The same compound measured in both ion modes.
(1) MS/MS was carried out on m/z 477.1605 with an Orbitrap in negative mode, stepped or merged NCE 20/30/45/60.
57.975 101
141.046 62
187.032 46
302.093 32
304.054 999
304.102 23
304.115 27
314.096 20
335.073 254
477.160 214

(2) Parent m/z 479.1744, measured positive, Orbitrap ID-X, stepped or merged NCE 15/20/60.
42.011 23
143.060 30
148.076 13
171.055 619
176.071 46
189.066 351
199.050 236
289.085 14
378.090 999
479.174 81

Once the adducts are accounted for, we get 478.1678 from 477.1605 as [M-H]-, 478.1671 from 479.1744 as [M+H]+.
Best-fit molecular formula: C25H26N4O4S
For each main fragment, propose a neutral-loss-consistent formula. from the [M-H]- precursor, 304.054 C17H10N3OS-, 302.093 C18H12N3O2-, 57.975 CNS-
Top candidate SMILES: COc1ccc(C)cc1-n1c(SCC(=O)NCC2CCCO2)nc2c([nH]c3ccccc32)c1=O
